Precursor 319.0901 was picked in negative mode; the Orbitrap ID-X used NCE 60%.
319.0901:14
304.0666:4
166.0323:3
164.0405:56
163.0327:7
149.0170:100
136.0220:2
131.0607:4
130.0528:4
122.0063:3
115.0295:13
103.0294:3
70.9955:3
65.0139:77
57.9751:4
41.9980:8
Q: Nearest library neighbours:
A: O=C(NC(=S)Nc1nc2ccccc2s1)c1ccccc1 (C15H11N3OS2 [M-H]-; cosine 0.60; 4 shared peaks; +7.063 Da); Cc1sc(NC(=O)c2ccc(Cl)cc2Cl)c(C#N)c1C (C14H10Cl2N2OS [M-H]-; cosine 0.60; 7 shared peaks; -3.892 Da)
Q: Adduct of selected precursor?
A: [M-H]-
Q: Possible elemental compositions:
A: C9H14F2N8OS (-1.7 ppm), C18H18ClFO2 (-1.7 ppm), C19H16N2OS (-3.0 ppm), C13H15F3N2O4 (-3.2 ppm); 36 CHNOPSFCl formulas within 5 ppm
Q: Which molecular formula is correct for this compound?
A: C19H16N2OS
Q: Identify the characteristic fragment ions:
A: 41.9980 = cyanate
Q: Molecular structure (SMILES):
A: CCc1c(C)sc(NC(=O)c2cccc3ccccc23)c1C#N
Q: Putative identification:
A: N-(3-cyano-4-ethyl-5-methylthiophen-2-yl)naphthalene-1-carboxamide
